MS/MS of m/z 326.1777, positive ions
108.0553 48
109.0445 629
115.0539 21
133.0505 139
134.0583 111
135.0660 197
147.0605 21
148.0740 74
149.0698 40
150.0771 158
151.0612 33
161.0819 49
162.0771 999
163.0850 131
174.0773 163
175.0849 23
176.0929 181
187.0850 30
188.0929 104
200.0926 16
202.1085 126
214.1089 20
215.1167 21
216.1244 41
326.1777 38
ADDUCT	[M+H]+
FORMULA	C18H20FN5
DIAGNOSTIC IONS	109.0445 = fluorobenzyl
SMILES	Cn1cnc2c(N3CCC(Cc4ccc(F)cc4)CC3)ncnc21
INSTRUMENT	Orbitrap ID-X
COLLISION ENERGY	60% (normalized)
